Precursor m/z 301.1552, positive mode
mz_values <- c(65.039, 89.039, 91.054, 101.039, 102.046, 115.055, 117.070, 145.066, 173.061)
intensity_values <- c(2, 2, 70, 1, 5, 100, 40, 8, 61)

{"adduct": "[M+H]+", "neutral_mass": "300.1474", "formula": "C17H20N2O3", "precursor_ion": "C17H21N2O3+", "fragments": "173.061 C11H9O2+; 117.070 C9H9+; 115.055 C9H7+", "smiles": "Cc1cc2occ(C(=O)NCC3CCCC(=O)N3)c2cc1C", "instrument": "Bruker timsTOF Pro 2", "collision_energy": "60 eV", "ccs": "177.7"}
